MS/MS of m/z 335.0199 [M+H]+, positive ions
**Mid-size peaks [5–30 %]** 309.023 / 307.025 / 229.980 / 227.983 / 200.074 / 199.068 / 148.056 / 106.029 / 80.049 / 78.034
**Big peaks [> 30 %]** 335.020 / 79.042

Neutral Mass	334.0117
Formula	C15H12BrFN2O
Fragments	307.025 C14H13BrFN2+, 227.983 C9H8BrFN+, 199.068 C12H8FN2+, 148.056 C9H7FN+, 106.029 C6H4NO+, 80.049 C5H6N+, 79.042 C5H5N+, 78.034 C5H4N+
Smiles	O=C(c1ccncc1)N1CCCc2c(F)cc(Br)cc21
Name	7-bromo-5-fluoro-1-(pyridine-4-carbonyl)-1,2,3,4-tetrahydroquinoline
Instrument	Bruker timsTOF Pro 2
Collision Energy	stepped 20/40/60 eV
Ccs	167.7
